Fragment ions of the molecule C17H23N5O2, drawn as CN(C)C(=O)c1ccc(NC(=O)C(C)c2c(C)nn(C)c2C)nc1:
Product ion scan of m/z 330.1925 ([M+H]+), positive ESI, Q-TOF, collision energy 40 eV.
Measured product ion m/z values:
m/e | relative abundance
121.0406 | 4
123.0563 | 6
137.1081 | 100
165.1030 | 28
166.0993 | 18
Collision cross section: 187.7
